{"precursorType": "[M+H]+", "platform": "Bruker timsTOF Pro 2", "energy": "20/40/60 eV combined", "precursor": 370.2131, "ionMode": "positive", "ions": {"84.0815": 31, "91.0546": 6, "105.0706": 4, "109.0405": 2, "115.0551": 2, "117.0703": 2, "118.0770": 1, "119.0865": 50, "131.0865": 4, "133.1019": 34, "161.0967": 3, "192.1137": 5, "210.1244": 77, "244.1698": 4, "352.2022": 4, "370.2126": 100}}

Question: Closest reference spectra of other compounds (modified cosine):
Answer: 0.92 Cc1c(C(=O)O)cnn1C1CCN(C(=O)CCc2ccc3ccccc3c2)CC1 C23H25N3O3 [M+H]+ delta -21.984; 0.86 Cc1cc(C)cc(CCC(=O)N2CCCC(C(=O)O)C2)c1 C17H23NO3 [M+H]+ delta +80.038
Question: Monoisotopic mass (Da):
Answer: 369.2052
Question: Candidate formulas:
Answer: C14H27N9OS (-0.3 ppm), C21H27N3O3 (+1.6 ppm), C9H24F5N9O (+9.3 ppm); 45 CHNOPSFCl formulas within 10 ppm
Question: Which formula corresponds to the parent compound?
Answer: C21H27N3O3
Question: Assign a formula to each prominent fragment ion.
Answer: 210.1244 C10H16N3O2+; 192.1137 C10H14N3O+; 133.1019 C10H13+; 131.0865 C10H11+; 119.0865 C9H11+; 105.0706 C8H9+; 91.0546 C7H7+; 84.0815 C5H10N+
Question: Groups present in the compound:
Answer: carboxylic acid; amide; benzene ring; piperidine; pyrazole
Question: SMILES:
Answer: Cc1cc(C)cc(CCC(=O)N2CCC(n3ncc(C(=O)O)c3C)CC2)c1
